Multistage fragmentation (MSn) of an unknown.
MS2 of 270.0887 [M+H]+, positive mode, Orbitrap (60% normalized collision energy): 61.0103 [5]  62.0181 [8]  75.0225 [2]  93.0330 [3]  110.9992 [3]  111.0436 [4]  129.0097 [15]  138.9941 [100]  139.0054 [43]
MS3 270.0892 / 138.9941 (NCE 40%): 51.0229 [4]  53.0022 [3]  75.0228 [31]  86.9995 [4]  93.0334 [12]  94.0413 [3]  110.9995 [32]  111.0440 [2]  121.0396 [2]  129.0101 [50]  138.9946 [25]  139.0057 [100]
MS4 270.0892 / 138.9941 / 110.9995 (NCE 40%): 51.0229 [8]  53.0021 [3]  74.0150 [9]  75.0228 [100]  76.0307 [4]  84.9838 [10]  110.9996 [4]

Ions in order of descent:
C13H17ClNO3+, minus C6H13NO2 gives C7H4ClO+, minus CO gives C6H4Cl+
- Determine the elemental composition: C13H16ClNO3
- Proposed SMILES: CC(C)CC(NC(=O)c1ccccc1Cl)C(=O)O
